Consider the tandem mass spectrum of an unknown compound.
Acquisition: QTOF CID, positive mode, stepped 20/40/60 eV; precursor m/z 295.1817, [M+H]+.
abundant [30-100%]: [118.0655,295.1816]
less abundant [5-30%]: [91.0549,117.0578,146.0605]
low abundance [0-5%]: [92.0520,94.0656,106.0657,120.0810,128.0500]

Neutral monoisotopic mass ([M+H]+): 295.1817 - 1.0073 = 294.1744 Da
We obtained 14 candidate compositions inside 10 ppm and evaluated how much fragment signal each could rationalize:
C16H23FN2O2 +0.2 ppm, 96%
C19H22N2O +4.1 ppm, 98%
C16H26N2OS -7.3 ppm, 96%
The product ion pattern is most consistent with C19H22N2O (mass error +4.1 ppm, RDBE 10).
Reading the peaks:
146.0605 C9H8NO+, loss of C10H15N
120.0810 C8H10N+, loss of C11H13NO
118.0655 C8H8N+, loss of C11H15NO
117.0578 C8H7N+, loss of C11H16NO
94.0656 C6H8N+, loss of C13H15NO
91.0549 C7H7+, loss of C12H16N2O; benzyl/tropylium
Substructures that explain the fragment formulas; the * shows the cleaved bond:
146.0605 *C(=O)C1CC1c1cccnc1
120.0810 *C1CC1c1cccnc1
118.0655 *C1CC1c1cccnc1
117.0578 *C1CC1c1cccnc1
Assigned: N-(4-butylphenyl)-2-(pyridin-3-yl)cyclopropane-1-carboxamide / C19H22N2O / C1C(C(=O)Nc2ccc(CCCC)cc2)C1c1cccnc1
